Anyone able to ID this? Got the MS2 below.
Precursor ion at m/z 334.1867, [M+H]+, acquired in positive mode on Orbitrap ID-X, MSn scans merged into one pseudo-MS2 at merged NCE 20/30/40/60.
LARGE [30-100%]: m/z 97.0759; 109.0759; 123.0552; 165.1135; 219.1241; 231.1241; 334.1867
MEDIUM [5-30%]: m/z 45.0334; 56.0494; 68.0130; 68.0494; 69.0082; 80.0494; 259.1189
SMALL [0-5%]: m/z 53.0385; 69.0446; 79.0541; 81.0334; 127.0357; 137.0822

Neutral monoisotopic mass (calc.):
333.1801
State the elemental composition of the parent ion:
C16H24N5O3+
Peak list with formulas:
231.1241 C12H15N4O+; 219.1241 C11H15N4O+; 123.0552 C6H7N2O+; 109.0759 C6H9N2+; 97.0759 C5H9N2+
The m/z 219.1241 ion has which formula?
C11H15N4O+
Which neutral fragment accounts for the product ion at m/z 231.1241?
C4H9NO2
Formula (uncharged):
C16H23N5O3
Count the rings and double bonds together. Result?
8
Which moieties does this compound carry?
amide, methoxy, pyrazole, pyrimidine
Tentative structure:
CCc1cc(=O)n(CC(=O)NCCOC)c(-n2nc(C)cc2C)n1
